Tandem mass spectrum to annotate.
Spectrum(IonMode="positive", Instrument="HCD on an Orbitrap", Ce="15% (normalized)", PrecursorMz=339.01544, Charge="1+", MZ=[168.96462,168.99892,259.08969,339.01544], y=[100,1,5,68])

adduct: [M+H]+
formula: C14H15BrN2OS
smiles: c1cc(Br)ccc1CSc1nc(=O)c(CC)c(C)[nH]1
